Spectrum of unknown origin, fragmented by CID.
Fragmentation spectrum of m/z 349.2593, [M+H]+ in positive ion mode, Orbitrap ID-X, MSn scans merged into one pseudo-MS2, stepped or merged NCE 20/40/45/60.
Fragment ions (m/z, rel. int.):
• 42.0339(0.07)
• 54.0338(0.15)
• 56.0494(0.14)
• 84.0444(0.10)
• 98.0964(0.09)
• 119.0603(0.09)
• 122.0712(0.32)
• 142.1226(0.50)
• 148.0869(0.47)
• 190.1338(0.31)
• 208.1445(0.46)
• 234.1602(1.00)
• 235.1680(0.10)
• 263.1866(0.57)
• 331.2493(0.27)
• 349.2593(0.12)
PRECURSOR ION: C19H33N4O2+
FRAGMENTS: 263.1866 C14H23N4O+; 234.1602 C13H20N3O+; 208.1445 C11H18N3O+; 148.0869 C8H10N3+; 142.1226 C8H16NO+
FORMULA: C19H32N4O2
RDBE: 6
SMILES: Cc1cc(N2CCC(C)(O)CC2)nc(C(C)N2CCC(C)(O)CC2)n1
